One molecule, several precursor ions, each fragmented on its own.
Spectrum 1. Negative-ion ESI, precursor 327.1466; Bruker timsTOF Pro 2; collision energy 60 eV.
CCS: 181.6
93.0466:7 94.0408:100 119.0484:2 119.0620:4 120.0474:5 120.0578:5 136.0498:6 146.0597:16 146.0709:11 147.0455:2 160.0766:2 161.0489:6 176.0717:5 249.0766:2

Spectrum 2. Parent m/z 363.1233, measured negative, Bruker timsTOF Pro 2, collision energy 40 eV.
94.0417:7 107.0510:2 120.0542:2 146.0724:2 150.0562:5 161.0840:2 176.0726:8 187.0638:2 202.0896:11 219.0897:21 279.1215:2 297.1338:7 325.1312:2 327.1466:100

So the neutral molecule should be 328.1539 from 327.1466 as [M-H]-; 328.1539 from 363.1233 as [M+Cl]-.
Formula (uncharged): C17H20N4O3
Main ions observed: from the [M-H]- precursor, 161.0489 C7H5N4O-, 120.0578 C6H6N3-, 120.0474 C7H6NO-, 94.0408 C4H4N3-, 93.0466 C5H5N2-
Identify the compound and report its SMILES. O=C(NC1CCOCC1Nc1ccncn1)c1cccc(CO)c1
